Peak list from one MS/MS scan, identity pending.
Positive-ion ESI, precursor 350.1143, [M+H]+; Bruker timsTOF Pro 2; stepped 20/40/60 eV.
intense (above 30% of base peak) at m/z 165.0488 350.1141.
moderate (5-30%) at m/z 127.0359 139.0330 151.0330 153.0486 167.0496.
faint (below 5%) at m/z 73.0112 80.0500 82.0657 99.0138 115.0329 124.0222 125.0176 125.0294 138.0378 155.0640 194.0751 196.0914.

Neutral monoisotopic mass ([M+H]+): 350.1143 - 1.0073 = 349.1070 Da
Of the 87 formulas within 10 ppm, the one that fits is C17H17F2N3OS (+2.8 ppm, RDBE 10).
Fragments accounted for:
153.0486 C7H9N2S+, loss of C10H9F2NO
151.0330 C7H7N2S+, loss of C10H11F2NO
139.0330 C6H7N2S+, loss of C11H11F2NO
127.0359 C7H5F2+, loss of C10H13N3OS
Which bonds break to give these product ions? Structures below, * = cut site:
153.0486 *c1c(C)nc2sc(C)cn12
151.0330 *c1c(C)nc2sc(C)cn12
127.0359 *Cc1c(F)cccc1F
Result: 2-(2,6-difluorophenyl)-N-({2,6-dimethylimidazo[2,1-b][1,3]thiazol-5-yl}methyl)-N-methylacetamide | C17H17F2N3OS | Cc1cn2c(CN(C)C(=O)Cc3c(F)cccc3F)c(C)nc2s1
